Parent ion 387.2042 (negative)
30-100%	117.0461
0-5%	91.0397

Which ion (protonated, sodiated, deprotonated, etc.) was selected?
[M+HCOO]-
Neutral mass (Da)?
342.2056
What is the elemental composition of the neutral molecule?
C19H26N4O2
What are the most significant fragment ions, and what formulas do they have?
117.0461 C7H5N2-
Structural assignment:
CC(=O)N1CCCCC1CC(=O)NCCCn1cnc2ccccc21
Instrument:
Bruker timsTOF Pro 2
CE:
60 eV
Collision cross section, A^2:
196.9
